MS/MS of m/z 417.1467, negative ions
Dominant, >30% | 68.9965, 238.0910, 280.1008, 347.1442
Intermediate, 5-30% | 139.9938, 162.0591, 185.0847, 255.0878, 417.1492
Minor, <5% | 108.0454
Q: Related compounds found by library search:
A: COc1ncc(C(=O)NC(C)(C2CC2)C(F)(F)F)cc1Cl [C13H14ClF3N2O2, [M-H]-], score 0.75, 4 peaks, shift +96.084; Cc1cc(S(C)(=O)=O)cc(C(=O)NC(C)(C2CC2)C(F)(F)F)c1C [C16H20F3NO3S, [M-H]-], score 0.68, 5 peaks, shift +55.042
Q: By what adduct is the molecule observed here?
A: [M-H]-
Q: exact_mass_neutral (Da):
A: 418.1538
Q: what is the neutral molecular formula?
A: C19H25F3N2O3S
Q: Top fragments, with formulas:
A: 347.1442 C18H23N2O3S-, 238.0910 C12H16NO2S-, 68.9965 CF3-
Q: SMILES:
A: CC1CCCCN1S(=O)(=O)c1ccc(C(=O)NC(C)(C2CC2)C(F)(F)F)cc1
Q: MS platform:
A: Bruker timsTOF Pro 2
Q: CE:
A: 40 eV
Q: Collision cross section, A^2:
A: 198.2
